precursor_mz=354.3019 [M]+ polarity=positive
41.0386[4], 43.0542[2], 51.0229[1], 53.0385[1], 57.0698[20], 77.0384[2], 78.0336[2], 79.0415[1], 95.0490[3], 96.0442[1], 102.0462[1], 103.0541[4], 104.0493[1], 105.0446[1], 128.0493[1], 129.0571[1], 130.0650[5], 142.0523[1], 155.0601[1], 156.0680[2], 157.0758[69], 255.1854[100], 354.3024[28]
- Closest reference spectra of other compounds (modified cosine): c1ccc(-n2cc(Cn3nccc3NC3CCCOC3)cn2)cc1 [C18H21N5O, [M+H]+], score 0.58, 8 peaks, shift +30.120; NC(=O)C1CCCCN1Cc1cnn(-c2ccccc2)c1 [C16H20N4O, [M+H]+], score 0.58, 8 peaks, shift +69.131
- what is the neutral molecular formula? C24H38N2+
- Fragment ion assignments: 255.1854 C17H23N2+; 157.0758 C10H9N2+; 103.0541 C8H7+; 57.0698 C4H9+; 41.0386 C3H5+
- Can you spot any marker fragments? 57.0698 = butyl cation
- Count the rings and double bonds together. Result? 7
- Propose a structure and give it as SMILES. CCCCCCC[n+]1ccc(-c2cc[n+](CCCCCCC)cc2)cc1
- Record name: 1,1'-diheptyl-4,4'-bipyridinium
- Which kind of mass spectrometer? Orbitrap ID-X, MSn scans merged into one pseudo-MS2
- Energy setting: merged NCE 20/40/45/60
